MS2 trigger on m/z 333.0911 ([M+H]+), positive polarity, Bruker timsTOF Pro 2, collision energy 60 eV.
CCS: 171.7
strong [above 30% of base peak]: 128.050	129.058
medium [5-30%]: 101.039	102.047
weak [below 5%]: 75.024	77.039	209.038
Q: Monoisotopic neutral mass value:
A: 332.0831
Q: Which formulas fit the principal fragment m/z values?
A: 209.038 C9H9N2O2S+, 129.058 C9H7N+, 128.050 C9H6N+, 77.039 C6H5+
Q: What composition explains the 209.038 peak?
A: C9H9N2O2S+
Q: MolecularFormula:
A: C16H16N2O4S
Q: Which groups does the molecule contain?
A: carboxylic acid, sulfonamide, benzene ring, pyridine, pyrrolidine
Q: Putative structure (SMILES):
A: O=C(O)C1CC2CCC1N2S(=O)(=O)c1cnc2ccccc2c1
Q: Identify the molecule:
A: 7-(quinoline-3-sulfonyl)-7-azabicyclo[2.2.1]heptane-2-carboxylic acid
